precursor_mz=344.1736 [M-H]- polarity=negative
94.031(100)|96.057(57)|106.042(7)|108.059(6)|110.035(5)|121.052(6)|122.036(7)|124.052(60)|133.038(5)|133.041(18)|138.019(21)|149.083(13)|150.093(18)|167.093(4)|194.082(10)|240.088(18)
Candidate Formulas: C17H23N5O3 (+2.3 ppm), C16H28ClN3O3 (-3.0 ppm), C11H24N9O2P (+5.3 ppm), C16H27NO7 (+6.2 ppm); 36 CHNOPSFCl formulas within 10 ppm
Formula: C17H23N5O3
Smiles: Cc1n[nH]c(C2CN(C(=O)c3cccnc3OCC(C)C)CCO2)n1
Instrument: Bruker timsTOF Pro 2
Collision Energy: 40 eV
Ccs: 185.8
